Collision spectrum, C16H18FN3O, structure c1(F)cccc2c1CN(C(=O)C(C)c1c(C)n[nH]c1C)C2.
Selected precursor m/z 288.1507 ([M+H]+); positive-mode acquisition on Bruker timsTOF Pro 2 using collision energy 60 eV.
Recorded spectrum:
123.092:100[C7H11N2+] 82.065:27[C5H8N+] 68.050:22[C4H6N+] 109.045:15[C7H6F+] 136.056:12[C8H7FN+] 67.042:11[C4H5N+] 135.049:11[C8H6FN+] 80.050:9[C5H6N+] 95.061:9[C5H7N2+] 97.076:8[C5H9N2+] 123.061:8[C8H8F+] 108.069:7[C6H8N2+] 109.076:5[C6H9N2+] 81.057:5[C5H7N+] 77.039:4[C6H5+] 107.061:4[C6H7N2+]
